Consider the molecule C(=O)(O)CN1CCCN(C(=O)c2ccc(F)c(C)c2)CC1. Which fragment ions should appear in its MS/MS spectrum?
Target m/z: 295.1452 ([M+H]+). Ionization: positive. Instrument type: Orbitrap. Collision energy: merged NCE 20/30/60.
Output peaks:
strong (>30%): 137.0396 [C8H6FO+] 109.0446 [C7H6F+] 194.0976 [C11H13FNO+]
medium (5-30%): 295.1453 [C15H20FN2O3+] 137.0503 113.1072 [C6H13N2+] 127.0551
weak (<5%): 249.1397 [C14H18FN2O+] 206.0976 [C12H13FNO+] 83.0289 252.1030 [C13H15FNO3+] 116.0705 [C5H10NO2+] 157.0971 [C7H13N2O2+]
